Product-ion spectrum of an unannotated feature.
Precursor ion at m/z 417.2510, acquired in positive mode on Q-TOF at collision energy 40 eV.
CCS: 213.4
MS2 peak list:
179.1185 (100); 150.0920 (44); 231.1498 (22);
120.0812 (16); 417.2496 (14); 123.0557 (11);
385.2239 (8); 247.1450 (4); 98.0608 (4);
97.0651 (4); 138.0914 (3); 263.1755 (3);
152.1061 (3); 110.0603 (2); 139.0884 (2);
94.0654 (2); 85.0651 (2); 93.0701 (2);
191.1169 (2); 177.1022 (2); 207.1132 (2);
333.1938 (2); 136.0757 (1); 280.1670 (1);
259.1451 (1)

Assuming [M+H]+, subtracting the adduct gives 417.2510 - 1.0073 = 416.2437 Da for the neutral.
Mass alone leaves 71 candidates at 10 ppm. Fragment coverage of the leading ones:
C15H32N10O2S +1.6 ppm, 99%
C20H29FN8O -2.7 ppm, 96%
C22H32N4O4 +3.3 ppm, 99%
C17H30F2N8O2 -5.4 ppm, 96%
Tie-break: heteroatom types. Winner C22H32N4O4 (+3.3 ppm, RDBE 9); runner-up C15H32N10O2S needs more element kinds.
Observed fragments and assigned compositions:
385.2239 C21H29N4O3+, loss of methanol (CH4O)
247.1450 C14H19N2O2+, loss of C8H14N2O2
231.1498 C14H19N2O+, loss of C8H14N2O3
179.1185 C10H15N2O+, loss of C12H18N2O3
150.0920 C9H12NO+, loss of C13H21N3O3
138.0914 C8H12NO+, loss of C14H21N3O3
123.0557 C6H7N2O+, loss of C16H26N2O3
120.0812 C8H10N+, loss of C14H23N3O4
97.0651 C6H9O+, loss of C16H24N4O3
Observed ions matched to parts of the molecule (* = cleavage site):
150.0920 *Cc1ncc(C)c(OC)c1C
138.0914 *c1ncc(C)c(OC)c1C
120.0812 *Cc1ncc(C)c(*)c1C
Output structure COc1c(C)cnc(CN2CCC(OC)(c3nc(C4CCOCC4)no3)CC2)c1C, formula C22H32N4O4.
